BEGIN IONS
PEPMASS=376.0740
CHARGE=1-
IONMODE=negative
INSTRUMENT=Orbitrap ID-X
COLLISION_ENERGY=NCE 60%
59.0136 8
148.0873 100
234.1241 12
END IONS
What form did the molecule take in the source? [M+Cl]-. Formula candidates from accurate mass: C14H19N3O5S (+0.2 ppm), C16H16N5O2P (+1.3 ppm), C14H17ClFN5O2 (-2.6 ppm), C9H19F4N3O4S (+4.0 ppm), C16H20ClNO5 (+4.7 ppm); 38 CHNOPSFCl formulas within 5 ppm. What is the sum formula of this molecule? C14H19N3O5S. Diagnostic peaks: 59.0136 = acetate or sugar cross-ring ion. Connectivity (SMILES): c12cc(NC(=O)C(C)(C)OC(C)=O)ccc1N(C)S(=O)(=O)N2C.
